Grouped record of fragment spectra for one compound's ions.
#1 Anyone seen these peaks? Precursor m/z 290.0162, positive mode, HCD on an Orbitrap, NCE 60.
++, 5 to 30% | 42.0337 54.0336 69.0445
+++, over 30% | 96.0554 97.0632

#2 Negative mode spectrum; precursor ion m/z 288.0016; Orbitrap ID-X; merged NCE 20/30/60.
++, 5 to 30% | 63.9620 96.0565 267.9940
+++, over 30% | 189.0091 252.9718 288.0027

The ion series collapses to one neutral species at 289.0089 from 290.0162 as [M+H]+; 289.0089 from 288.0016 as [M-H]-.
Formula: C10H9ClFN3O2S
What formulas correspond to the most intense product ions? from the [M-H]- precursor, 267.9940 C10H7ClN3O2S-; 252.9718 C9H4ClN3O2S-; 96.0565 C4H6N3-; 63.9620 O2S-
Top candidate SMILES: Cn1ccc(NS(=O)(=O)c2cccc(Cl)c2F)n1
Identified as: 3-chloro-2-fluoro-N-(1-methyl-1H-pyrazol-3-yl)benzene-1-sulfonamide
